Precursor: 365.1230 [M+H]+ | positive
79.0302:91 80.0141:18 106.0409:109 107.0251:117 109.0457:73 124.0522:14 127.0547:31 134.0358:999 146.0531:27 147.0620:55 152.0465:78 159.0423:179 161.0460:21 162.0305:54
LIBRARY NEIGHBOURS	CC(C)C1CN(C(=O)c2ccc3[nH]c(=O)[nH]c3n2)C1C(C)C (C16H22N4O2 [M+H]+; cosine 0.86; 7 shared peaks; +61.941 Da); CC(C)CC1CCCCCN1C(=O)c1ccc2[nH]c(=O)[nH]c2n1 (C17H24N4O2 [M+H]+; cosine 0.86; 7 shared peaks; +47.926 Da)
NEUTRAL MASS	364.1147
CANDIDATE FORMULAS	C11H21Cl2F3N6 (+0.1 ppm), C19H19ClF2N2O (+0.9 ppm), C17H15F3N4O2 (+2.8 ppm), C10H18FN8O4P (-4.2 ppm), C14H19F3N4O2S (-6.5 ppm); 115 CHNOPSFCl formulas within 10 ppm
FORMULA	C17H15F3N4O2
SMILES	CC(Cc1ccccc1C(F)(F)F)NC(=O)c1ccc2[nH]c(=O)[nH]c2n1
INSTRUMENT	Bruker timsTOF Pro 2
COLLISION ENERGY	60 eV
CCS	179.8
